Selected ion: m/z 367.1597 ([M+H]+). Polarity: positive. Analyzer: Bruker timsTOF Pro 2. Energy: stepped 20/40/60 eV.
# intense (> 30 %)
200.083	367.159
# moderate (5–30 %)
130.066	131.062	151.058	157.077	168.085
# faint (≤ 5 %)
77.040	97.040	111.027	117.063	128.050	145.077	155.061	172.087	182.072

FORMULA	C20H22N4OS
SMILES	CCC1c2ccsc2CCN1C(=O)Nc1cn(-c2ccccc2)nc1C
